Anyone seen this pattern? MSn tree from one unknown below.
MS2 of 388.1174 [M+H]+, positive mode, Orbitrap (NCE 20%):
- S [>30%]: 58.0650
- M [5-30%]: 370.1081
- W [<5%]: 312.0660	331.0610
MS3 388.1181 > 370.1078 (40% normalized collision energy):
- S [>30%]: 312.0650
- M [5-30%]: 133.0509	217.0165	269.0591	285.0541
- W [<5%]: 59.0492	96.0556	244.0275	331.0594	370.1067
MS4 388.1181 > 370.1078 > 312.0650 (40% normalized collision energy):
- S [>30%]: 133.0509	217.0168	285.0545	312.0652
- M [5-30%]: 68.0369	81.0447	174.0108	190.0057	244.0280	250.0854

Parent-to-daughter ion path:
C18H19ClN5O3+ -(H2O)-> C18H17ClN5O2+ -(C3H6O)-> C15H11ClN5O+
- Formula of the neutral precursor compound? C18H18ClN5O3
- What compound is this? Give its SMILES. c1cc(Cl)ccc1-c1cc(C(=O)NC(C)CO)c(=O)n(-c2cnn(C)c2)n1
